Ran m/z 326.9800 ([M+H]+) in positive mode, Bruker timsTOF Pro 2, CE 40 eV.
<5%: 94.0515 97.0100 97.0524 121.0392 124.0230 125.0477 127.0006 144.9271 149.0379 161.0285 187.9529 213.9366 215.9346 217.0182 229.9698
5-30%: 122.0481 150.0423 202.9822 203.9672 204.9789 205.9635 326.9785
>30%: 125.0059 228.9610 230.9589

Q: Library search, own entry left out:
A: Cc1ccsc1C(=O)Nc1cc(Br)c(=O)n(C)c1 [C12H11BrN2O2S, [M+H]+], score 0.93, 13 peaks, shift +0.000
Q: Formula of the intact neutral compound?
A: C12H11BrN2O2S
Q: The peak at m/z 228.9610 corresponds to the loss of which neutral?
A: C5H6S
Q: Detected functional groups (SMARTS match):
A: amide; pyridine; thiophene; aryl bromide
Q: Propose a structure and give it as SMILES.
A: Cc1ccc(C(=O)Nc2cc(Br)c(=O)n(C)c2)s1
